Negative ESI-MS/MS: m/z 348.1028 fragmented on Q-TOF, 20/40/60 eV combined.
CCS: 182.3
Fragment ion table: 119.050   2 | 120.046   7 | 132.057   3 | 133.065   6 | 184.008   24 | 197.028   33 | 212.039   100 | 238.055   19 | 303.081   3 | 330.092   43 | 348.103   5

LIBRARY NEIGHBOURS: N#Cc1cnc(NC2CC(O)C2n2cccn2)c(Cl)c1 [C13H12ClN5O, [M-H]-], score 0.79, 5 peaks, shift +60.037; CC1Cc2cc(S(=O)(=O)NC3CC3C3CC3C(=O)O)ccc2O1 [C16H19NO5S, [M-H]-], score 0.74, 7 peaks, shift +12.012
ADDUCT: [M-H]-
FORMULA: C16H19N3O4S
NEUTRAL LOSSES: H2O (water) to 330.092
RDBE: 9
SMILES: O=S(=O)(NC1CC(O)C1n1cccn1)c1ccc2c(c1)CCCO2
